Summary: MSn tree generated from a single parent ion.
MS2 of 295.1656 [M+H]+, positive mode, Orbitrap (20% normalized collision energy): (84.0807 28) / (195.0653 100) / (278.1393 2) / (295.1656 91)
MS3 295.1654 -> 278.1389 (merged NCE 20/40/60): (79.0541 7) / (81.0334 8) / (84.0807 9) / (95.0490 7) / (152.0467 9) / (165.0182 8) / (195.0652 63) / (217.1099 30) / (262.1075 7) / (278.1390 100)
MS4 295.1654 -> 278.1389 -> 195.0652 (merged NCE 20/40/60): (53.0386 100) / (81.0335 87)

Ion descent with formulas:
C15H23N2O4+ -(H3N)-> C15H20NO4+ -(C5H9N)-> C10H11O4+
1. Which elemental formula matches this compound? C15H22N2O4
2. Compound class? Phenol ethers / Anisoles
3. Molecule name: troxipide
4. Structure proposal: c1(OC)cc(C(=O)NC2CCCNC2)cc(OC)c1OC
